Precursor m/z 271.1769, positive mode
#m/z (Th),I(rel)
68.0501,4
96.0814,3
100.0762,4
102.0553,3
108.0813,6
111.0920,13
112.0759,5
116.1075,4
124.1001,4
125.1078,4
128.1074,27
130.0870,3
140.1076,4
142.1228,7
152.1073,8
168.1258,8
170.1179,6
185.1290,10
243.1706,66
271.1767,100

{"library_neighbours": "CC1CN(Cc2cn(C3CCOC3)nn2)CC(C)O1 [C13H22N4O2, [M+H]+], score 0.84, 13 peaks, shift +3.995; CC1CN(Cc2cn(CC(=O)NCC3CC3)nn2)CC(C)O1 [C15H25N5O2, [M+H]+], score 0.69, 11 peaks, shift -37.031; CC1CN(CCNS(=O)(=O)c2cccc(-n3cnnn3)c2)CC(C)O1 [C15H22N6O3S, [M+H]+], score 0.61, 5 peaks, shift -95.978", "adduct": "[M+H]+", "formula": "C12H22N4O3", "precursor_ion": "C12H23N4O3+", "fragments": "128.1074 C7H14NO+, 116.1075 C6H14NO+, 112.0759 C6H10NO+, 108.0813 C7H10N+, 100.0762 C5H10NO+, 96.0814 C6H10N+, 68.0501 C4H6N+", "diagnostic_ions": "100.0762 = methylene-morpholinium", "rdbe": "4", "smiles": "CC1CN(Cc2cn(CC(O)CO)nn2)CC(C)O1", "instrument": "Bruker timsTOF Pro 2", "collision_energy": "20 eV", "ccs": "168.0"}
